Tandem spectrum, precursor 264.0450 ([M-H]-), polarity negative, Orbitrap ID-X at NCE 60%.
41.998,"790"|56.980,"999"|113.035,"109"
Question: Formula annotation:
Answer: C11H11N3O3S
Question: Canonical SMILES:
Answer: CNC(=O)CNC(=O)c1cnc(-c2ccco2)s1
